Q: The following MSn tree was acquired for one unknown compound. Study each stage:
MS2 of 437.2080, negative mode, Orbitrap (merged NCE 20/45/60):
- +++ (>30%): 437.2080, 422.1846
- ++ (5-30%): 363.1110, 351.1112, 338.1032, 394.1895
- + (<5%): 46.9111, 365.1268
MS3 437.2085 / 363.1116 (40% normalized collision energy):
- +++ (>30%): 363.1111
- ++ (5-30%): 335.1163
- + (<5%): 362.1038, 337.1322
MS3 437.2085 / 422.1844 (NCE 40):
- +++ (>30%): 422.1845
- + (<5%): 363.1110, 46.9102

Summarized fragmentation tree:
C26H25N6O-, minus C4H12N gives C22H13N5O-
C26H25N6O-, minus CH3 gives C25H22N6O-
ADDUCT	[M-H]-
FORMULA	C26H26N6O
SMILES	COc1ccc(-c2nc3ccc(-c4nc5ccc(N6CCN(C)CC6)cc5[nH]4)cc3[nH]2)cc1
